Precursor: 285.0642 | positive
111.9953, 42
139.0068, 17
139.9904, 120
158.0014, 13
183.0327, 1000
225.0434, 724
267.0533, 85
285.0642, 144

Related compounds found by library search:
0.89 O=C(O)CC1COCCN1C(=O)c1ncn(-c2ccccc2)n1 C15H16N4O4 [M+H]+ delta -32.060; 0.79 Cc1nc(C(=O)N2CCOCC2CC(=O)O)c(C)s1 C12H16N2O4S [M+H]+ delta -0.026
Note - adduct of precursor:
[M+H]+
Monoisotopic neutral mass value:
284.0564
Formulas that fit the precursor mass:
C8H14FN2O6P (-1.5 ppm), C12H13ClN2O4 (+1.9 ppm), C10H9FN4O5 (+4.3 ppm), C11H8N8S (-8.2 ppm); 48 CHNOPSFCl formulas within 10 ppm
What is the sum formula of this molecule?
C12H13ClN2O4
Connectivity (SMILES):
O=C(O)CC1COCCN1C(=O)c1ccc(Cl)cn1
What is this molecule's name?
2-[4-(5-chloropyridine-2-carbonyl)morpholin-3-yl]acetic acid
Instrument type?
Bruker timsTOF Pro 2
Energy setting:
20 eV
CCS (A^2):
157.8
